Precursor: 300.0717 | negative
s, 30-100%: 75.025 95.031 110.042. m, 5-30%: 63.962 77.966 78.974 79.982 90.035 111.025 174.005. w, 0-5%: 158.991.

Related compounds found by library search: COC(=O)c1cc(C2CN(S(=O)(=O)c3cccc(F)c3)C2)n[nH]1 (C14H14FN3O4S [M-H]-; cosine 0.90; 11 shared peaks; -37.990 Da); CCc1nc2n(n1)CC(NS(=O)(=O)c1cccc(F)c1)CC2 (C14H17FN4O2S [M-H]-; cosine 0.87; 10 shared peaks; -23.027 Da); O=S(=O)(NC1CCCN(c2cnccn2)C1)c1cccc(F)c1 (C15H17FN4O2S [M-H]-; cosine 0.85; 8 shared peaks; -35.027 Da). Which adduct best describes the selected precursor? [M-H]-. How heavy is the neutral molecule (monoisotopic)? 301.0784. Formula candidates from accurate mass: C13H16FNO4S (+1.9 ppm), C15H18Cl2FN (-3.5 ppm), C8H12ClN9O2 (-4.2 ppm), C9H9F6N5 (+9.2 ppm), C13H13F2NO5 (+9.3 ppm); 42 CHNOPSFCl formulas within 10 ppm. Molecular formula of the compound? C13H16FNO4S. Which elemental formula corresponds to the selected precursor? C13H15FNO4S-. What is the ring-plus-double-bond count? 6. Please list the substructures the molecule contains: carboxylic acid; sulfonamide; benzene ring; aryl fluoride. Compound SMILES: O=C(O)C1(NS(=O)(=O)c2cccc(F)c2)CCCCC1. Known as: 1-(3-fluorobenzenesulfonamido)cyclohexane-1-carboxylic acid. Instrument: Bruker timsTOF Pro 2. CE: 60 eV. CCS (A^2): 163.7.
